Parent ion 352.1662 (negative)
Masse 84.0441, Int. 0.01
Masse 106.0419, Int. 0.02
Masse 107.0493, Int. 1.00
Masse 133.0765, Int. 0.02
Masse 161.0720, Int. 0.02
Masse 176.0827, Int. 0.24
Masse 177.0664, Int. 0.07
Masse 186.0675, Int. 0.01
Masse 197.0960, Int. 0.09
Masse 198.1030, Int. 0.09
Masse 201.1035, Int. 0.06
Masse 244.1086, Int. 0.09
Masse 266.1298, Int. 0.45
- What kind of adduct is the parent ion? [M-H]-
- Top-ranked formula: C20H23N3O3
- Can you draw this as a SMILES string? CCC(Oc1ccccc1C)C(=O)Nc1ccc(NC(=O)C2CC2)nc1
- What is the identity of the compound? N-{5-[2-(2-methylphenoxy)butanamido]pyridin-2-yl}cyclopropanecarboxamide
- MS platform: Bruker timsTOF Pro 2
- Which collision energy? 40 eV
- Collision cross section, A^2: 218.9
